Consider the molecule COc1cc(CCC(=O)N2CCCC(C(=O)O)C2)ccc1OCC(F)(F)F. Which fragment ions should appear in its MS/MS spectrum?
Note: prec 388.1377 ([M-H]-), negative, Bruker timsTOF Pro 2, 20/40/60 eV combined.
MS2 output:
# strong, > 30 %
128.0719 [C6H10NO2-]	134.0377 [C8H6O2-]	149.0612 [C9H9O2-]	388.1380 [C18H21F3NO5-]
# medium, 5–30 %
245.1063 [C14H15NO3-]	260.1304	344.1493 [C17H21F3NO3-]
CCS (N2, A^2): 184.7
